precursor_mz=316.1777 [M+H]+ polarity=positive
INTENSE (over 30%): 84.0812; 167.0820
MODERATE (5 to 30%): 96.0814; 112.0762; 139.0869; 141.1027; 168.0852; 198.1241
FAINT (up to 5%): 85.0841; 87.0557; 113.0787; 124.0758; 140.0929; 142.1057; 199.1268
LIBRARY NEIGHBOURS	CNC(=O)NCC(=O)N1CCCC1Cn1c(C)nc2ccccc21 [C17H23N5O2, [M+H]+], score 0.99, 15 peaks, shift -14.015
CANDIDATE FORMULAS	C11H24F3N5S (-0.1 ppm), C10H27Cl2N7 (-0.2 ppm), C14H26N3O3P (-2.4 ppm), C16H21N5O2 (+2.9 ppm), C12H26FNO7 (+3.5 ppm); 24 CHNOPSFCl formulas within 10 ppm
FORMULA	C16H21N5O2
PRECURSOR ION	C16H22N5O2+
FRAGMENTS	198.1241 C9H16N3O2+; 167.0820 C8H11N2O2+; 141.1027 C7H13N2O+; 139.0869 C7H11N2O+; 112.0762 C6H10NO+; 96.0814 C6H10N+; 84.0812 C5H10N+
SMILES	CNC(=O)NCC(=O)N1CCCC1Cn1cnc2ccccc21
INSTRUMENT	Bruker timsTOF Pro 2
COLLISION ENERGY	40 eV
CCS	167.8
